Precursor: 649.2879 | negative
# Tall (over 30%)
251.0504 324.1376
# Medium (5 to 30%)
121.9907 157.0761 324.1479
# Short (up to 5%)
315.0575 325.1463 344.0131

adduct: [2M-H]-
neutral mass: 325.1460
formula: C15H23N3O3S
fragments: 324.1376 C15H22N3O3S-, 121.9907 C2H4NO3S-
smiles: c12ccccc1c(CC(CO)NS(=O)(=O)N(C)C(C)C)c[nH]2
name: {[1-hydroxy-3-(1H-indol-3-yl)propan-2-yl]sulfamoyl}(methyl)(propan-2-yl)amine
instrument: Bruker timsTOF Pro 2
collision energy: 40 eV
